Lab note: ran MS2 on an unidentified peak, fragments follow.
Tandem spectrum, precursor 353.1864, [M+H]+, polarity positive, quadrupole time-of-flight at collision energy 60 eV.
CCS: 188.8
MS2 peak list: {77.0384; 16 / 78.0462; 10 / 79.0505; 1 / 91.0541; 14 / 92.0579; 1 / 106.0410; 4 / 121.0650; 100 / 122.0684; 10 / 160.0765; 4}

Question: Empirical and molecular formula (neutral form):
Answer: C21H24N2O3
Question: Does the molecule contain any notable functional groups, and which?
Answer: amide; lactam; methoxy; benzene ring
Question: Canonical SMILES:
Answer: CCN(Cc1ccc(OC)cc1)C(=O)c1cccc(N2CCCC2=O)c1
